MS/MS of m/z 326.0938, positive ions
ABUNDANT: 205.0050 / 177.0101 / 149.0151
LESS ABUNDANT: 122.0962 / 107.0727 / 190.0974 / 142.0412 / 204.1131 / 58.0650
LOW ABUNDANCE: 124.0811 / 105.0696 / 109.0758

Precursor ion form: [M+H]+. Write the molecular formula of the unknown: C19H16ClNO2. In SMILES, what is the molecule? Cc1cccc(C)c1NC(=O)C1=Cc2cc(Cl)ccc2OC=C1. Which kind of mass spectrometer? Orbitrap ID-X. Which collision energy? NCE 60.
